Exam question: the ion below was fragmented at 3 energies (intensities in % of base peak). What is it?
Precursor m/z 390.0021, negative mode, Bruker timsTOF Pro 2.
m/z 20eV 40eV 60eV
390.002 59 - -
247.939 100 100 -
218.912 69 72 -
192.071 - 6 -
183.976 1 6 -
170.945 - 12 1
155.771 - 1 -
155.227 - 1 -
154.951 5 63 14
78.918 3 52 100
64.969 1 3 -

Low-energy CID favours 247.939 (C7H7BrNO2S-), whereas high-energy CID favours 78.918 (Br-).
adduct	[M-H]-
fragments	247.939 C7H7BrNO2S-; 218.912 C6H4BrO2S-; 170.945 C6H4BrO-; 154.951 C6H4Br-; 78.918 Br-
formula	C14H18BrNO5S
smiles	CN(CC1CCCOC1)S(=O)(=O)c1ccc(C(=O)O)cc1Br
